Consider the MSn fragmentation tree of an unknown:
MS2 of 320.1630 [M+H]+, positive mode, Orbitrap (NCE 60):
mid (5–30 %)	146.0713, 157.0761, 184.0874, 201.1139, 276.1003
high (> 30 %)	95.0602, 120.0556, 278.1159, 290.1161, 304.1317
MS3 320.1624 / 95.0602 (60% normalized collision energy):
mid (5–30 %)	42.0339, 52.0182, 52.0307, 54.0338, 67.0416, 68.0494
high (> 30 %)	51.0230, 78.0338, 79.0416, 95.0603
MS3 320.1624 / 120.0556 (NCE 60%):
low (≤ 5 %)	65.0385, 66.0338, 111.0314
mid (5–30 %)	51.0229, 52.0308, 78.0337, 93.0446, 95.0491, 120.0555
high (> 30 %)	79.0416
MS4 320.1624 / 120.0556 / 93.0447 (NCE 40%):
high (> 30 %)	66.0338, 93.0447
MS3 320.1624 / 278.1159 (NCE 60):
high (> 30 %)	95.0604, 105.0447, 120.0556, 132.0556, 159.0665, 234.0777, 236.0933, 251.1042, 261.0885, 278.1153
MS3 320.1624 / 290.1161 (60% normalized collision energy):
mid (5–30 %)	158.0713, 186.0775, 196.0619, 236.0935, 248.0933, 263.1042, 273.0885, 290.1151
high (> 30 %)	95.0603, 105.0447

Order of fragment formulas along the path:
C17H18N7+, minus C12H11N5 gives C5H7N2+
C17H18N7+, minus C11H12N4 gives C6H6N3+, minus CHN gives C5H5N2+
C17H18N7+, minus C3H6 gives C14H12N7+
C17H18N7+, minus C2H6 gives C15H12N7+
formula	C17H17N7
class	Organoheterocyclic compounds > Diazines > Pyrimidines and pyrimidine derivatives
name	Pik-iii
smiles	Nc1ncc(-c2ccnc(Nc3ccncc3)n2)c(CC2CC2)n1
